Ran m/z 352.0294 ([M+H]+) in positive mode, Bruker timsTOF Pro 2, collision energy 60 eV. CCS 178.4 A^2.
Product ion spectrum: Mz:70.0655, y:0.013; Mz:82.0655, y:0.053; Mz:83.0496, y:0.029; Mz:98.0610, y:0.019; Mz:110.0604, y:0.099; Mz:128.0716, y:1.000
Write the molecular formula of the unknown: C14H14BrN3O3. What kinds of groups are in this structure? carboxylic acid; tertiary amine; benzene ring; pyrrolidine; aryl bromide. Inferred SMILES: O=C(O)C1CCN(Cc2nc(-c3cccc(Br)c3)no2)C1.
